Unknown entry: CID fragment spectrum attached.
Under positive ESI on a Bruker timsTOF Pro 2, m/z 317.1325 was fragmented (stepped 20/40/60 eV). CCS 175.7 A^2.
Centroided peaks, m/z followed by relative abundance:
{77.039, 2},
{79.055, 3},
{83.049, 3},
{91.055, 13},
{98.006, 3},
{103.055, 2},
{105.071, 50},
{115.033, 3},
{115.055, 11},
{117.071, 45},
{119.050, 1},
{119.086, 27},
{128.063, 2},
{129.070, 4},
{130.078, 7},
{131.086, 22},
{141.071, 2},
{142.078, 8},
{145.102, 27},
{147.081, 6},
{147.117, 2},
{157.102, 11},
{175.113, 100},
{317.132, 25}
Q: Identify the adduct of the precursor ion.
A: [M+H]+
Q: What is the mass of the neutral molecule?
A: 316.1245
Q: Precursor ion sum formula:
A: C17H21N2O2S+
Q: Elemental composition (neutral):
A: C17H20N2O2S
Q: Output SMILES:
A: Cc1ccc(C2(C(=O)NCc3nccs3)CCOCC2)cc1
